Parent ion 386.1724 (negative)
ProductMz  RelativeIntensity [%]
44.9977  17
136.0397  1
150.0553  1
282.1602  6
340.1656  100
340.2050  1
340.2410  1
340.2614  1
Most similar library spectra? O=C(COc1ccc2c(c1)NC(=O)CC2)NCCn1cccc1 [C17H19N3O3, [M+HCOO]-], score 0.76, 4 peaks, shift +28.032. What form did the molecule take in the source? [M+HCOO]-. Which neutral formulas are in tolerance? C19H23N3O3 (+0.7 ppm), C12H23N9OS (-1.3 ppm), C9H24FN9O2S (-4.6 ppm), C14H32ClN3S2 (+4.6 ppm); 21 CHNOPSFCl formulas within 5 ppm. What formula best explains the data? C19H23N3O3. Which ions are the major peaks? 340.1656 C19H22N3O3-; 282.1602 C17H20N3O-. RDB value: 10. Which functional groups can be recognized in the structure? amide; benzene ring; pyridine. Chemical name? 6-Methyl-N-[3-(2-m-tolyloxy-acetylamino)-propyl]-nicotinamide. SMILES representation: Cc1cccc(OCC(=O)NCCCNC(=O)c2ccc(C)nc2)c1. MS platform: Orbitrap ID-X. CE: NCE 15%.
